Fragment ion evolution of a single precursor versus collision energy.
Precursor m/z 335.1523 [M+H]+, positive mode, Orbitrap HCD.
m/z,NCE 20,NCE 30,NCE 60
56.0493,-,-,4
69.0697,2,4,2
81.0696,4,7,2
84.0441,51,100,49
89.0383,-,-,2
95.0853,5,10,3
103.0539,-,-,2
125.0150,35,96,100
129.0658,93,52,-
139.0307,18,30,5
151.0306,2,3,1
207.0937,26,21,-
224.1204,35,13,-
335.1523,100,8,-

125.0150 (C7H6Cl+) becomes the base peak at high energy, while 335.1523 (C18H24ClN2O2+) holds that role at low energy.
Q: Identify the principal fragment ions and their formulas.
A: 224.1204 C13H19ClN+; 207.0937 C13H16Cl+; 139.0307 C8H8Cl+; 129.0658 C5H9N2O2+; 125.0150 C7H6Cl+; 84.0441 C4H6NO+
Q: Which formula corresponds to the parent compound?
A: C18H23ClN2O2
Q: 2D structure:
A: O=C1CCC(C(=O)NCC2(c3ccc(Cl)cc3)CCCCC2)N1
